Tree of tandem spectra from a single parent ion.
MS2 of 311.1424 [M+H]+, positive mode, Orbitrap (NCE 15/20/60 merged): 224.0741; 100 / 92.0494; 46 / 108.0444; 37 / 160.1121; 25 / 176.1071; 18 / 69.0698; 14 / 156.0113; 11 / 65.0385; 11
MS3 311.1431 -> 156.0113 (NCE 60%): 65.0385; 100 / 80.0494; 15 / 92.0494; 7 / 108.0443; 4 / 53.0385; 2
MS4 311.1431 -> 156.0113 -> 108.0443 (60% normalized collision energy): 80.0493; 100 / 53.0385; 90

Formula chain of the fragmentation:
C15H23N2O3S+ -(C9H17NO)-> C6H6NO2S+ -(OS)-> C6H6NO+
Question: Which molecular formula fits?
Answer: C15H22N2O3S
Question: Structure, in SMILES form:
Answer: C1CCCC1Nc1ccc(S(=O)(=O)N2CCOCC2)cc1
